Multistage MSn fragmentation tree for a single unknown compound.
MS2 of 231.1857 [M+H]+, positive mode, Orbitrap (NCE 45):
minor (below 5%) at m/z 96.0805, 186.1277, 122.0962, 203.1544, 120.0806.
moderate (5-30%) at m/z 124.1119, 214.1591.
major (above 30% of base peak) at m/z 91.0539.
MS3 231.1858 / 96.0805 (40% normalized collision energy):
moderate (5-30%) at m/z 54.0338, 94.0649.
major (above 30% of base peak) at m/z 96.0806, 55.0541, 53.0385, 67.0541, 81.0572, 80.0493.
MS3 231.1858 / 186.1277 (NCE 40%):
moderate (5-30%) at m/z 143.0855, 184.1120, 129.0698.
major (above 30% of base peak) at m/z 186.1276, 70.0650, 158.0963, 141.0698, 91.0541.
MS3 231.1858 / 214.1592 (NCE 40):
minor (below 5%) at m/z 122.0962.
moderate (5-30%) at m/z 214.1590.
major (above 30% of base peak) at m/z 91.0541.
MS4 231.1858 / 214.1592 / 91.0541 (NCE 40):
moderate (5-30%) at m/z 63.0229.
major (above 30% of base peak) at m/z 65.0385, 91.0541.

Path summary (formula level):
C15H23N2+, minus C9H13N gives C6H10N+
C15H23N2+, minus C2H7N gives C13H16N+
C15H23N2+, minus H3N gives C15H20N+, minus C8H13N gives C7H7+
1. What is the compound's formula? C15H22N2
2. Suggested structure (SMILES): c1ccc(CN2CCCCC23CCNC3)cc1
